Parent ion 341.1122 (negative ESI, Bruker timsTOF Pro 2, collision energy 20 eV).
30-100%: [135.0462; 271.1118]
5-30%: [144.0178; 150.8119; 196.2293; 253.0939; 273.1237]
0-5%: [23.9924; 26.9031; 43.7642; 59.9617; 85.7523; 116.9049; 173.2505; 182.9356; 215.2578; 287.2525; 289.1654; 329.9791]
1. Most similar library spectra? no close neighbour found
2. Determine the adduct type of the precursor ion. [M-H]-
3. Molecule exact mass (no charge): 342.1191
4. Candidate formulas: C9H17F3N8OS (-1.0 ppm), C16H17F3N2O3 (+1.0 ppm), C20H20FO2P (+2.9 ppm); 76 CHNOPSFCl formulas within 10 ppm
5. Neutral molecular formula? C16H17F3N2O3
6. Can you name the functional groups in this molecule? amide; alcohol; benzene ring; trifluoromethyl
7. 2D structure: Cc1ccc(-c2cnc(CCC(=O)NCC(O)C(F)(F)F)o2)cc1
